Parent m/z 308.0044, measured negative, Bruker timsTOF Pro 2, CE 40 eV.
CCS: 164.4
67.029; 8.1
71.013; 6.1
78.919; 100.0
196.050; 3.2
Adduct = [M-H]-
Formula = C12H12BrN3O2
Fragments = 196.050 C11H6N3O-, 78.919 Br-, 67.029 C3H3N2-
Diagnostic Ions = 78.919 = bromide
Rdbe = 8
Smiles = COc1ccc(Br)cc1CNC(=O)c1cc[nH]n1
